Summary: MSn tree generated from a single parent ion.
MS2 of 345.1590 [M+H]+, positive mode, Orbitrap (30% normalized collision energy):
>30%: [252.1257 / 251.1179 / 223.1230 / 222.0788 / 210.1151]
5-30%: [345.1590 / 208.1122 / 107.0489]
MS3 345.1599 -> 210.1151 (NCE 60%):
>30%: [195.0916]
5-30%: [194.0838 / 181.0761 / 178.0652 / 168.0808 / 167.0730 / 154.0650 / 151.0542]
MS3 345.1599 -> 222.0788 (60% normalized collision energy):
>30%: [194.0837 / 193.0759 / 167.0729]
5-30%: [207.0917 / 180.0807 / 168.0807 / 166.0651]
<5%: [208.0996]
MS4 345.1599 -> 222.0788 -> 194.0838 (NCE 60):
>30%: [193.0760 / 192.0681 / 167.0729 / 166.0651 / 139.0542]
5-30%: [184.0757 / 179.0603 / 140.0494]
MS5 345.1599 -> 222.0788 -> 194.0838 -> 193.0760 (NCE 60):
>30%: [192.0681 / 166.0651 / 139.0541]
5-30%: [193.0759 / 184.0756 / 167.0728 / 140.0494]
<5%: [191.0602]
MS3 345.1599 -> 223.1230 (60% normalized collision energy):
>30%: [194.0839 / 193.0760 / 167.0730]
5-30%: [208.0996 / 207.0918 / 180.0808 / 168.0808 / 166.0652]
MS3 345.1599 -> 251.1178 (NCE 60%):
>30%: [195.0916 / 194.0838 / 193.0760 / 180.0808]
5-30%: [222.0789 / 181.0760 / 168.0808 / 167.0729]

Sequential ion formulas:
C22H21N2O2+ -(C8H7O2)-> C14H14N2+
C22H21N2O2+ -(C8H11O)-> C14H10N2O+ -(CO)-> C13H10N2+ -(H)-> C13H9N2+
C22H21N2O2+ -(C7H6O2)-> C15H15N2+
C22H21N2O2+ -(C6H6O)-> C16H15N2O+
formula	C22H20N2O2
smiles	CCn1c2ccccc2c2cc(NC(=O)COc3ccccc3)ccc21
